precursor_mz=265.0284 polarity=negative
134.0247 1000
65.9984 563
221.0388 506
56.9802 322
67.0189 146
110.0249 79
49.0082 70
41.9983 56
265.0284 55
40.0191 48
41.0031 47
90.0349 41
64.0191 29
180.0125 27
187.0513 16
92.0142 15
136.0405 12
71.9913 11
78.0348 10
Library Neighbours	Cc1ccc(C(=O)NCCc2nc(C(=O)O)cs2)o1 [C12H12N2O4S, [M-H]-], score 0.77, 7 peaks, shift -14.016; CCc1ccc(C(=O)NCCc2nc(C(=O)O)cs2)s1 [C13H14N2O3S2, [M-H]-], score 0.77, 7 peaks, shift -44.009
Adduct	[M-H]-
Candidate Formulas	C11H10N2O4S (-1.7 ppm), C5H13Cl2FN4O3 (+3.0 ppm), C11H7F5O2 (-3.5 ppm); 24 CHNOPSFCl formulas within 5 ppm
Formula	C11H10N2O4S
Precursor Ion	C11H9N2O4S-
Diagnostic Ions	41.9983 = cyanate
Groups	carboxylic acid; amide; furan; thiazole
Smiles	O=C(O)c1csc(CCNC(=O)c2ccco2)n1
Instrument	Orbitrap ID-X, MSn scans merged into one pseudo-MS2
Collision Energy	merged NCE 15/20/40/60
